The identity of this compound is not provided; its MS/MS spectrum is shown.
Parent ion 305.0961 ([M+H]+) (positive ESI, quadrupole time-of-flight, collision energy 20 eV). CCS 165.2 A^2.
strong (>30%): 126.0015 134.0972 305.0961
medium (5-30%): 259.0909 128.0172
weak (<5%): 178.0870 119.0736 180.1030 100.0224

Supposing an [M+H]+ ion, M works out to 305.0961 - 1.0073 = 304.0888 Da.
Candidate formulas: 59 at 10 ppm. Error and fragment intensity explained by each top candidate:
C8H16N8OS2 -0.1 ppm, 52%
C12H17FN2O4S -1.6 ppm, 100%
C15H16N2O3S +2.2 ppm, 100%
C10H17ClN6OS +5.0 ppm, 95%
C9H17N6O2PS +5.6 ppm, 100%
Candidate C15H16N2O3S preferred (+2.2 ppm, RDBE 9); candidates such as C12H17FN2O4S achieve the same coverage only with more heteroatom kinds.
Can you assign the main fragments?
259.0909 C14H15N2OS+, loss of formic acid (or H2O + CO) (CH2O2)
134.0972 C9H12N+, loss of C6H5NO3S
128.0172 C5H6NOS+, loss of C10H11NO2
126.0015 C5H4NOS+, loss of C10H13NO2
Annotation: Cc1nscc1C(=O)N(C)C(Cc1ccccc1)C(=O)O, C15H16N2O3S
Stereo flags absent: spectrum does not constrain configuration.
